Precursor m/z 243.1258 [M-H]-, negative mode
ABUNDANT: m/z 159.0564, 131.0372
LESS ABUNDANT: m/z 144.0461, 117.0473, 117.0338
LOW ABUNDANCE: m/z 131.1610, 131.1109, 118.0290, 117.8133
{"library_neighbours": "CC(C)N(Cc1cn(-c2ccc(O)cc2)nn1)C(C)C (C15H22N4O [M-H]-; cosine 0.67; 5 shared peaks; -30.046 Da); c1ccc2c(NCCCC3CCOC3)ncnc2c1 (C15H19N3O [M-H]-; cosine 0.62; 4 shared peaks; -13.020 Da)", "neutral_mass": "244.1324", "formula": "C13H16N4O", "groups": "phenol; secondary amine; benzene ring", "smiles": "Oc1ccc(-n2cc(CNCC3CC3)nn2)cc1", "instrument": "Bruker timsTOF Pro 2", "collision_energy": "40 eV", "ccs": "192.6"}
